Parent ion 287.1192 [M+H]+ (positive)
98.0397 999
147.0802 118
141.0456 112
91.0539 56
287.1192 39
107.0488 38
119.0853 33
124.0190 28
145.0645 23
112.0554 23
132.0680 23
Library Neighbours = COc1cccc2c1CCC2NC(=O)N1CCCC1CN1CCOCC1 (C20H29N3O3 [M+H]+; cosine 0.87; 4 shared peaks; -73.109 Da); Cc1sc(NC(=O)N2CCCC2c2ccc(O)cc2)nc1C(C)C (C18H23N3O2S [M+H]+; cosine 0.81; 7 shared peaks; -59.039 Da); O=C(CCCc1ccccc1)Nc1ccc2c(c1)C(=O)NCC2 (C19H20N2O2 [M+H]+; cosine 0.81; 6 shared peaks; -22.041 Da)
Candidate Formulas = C16H15FN2O2 (+0.6 ppm), C11H18F4N2S (-2.7 ppm), C8H19FN4O4S (+2.9 ppm); 16 CHNOPSFCl formulas within 5 ppm
Formula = C16H15FN2O2
Smiles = O=C(NC1CCc2ccccc2OC1)c1ccncc1F
Instrument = Orbitrap ID-X
Collision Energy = 45% (normalized)
